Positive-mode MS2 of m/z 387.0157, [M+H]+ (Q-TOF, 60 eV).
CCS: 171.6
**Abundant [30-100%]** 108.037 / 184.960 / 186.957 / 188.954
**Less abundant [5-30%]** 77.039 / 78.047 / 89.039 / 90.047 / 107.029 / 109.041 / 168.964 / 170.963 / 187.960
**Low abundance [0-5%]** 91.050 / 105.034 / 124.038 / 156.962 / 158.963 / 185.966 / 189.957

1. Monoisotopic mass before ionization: 386.0078
2. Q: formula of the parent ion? C15H14BrF2N2O3+
3. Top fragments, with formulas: 184.960 C7H6BrO+; 168.964 C7H6Br+
4. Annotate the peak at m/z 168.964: C7H6Br+
5. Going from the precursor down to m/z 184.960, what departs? C8H8F2N2O2
6. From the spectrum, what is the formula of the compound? C15H13BrF2N2O3
7. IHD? 9
8. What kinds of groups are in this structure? benzene ring, pyrimidine, aryl bromide
9. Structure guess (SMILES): O=c1c2c(ncn1Cc1cccc(Br)c1OC(F)F)CCOC2
